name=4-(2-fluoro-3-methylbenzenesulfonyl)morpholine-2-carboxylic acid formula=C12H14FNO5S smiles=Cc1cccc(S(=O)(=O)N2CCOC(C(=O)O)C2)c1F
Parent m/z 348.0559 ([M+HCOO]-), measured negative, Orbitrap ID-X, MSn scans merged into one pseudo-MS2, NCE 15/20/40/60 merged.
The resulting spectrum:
**big peaks (over 30%)** 302.0501 [C12H13FNO5S-]; 258.0601 [C11H13FNO3S-]; 43.0187 [C2H3O-]
**mid-size peaks (5 to 30%)** 41.0030 [C2HO-]
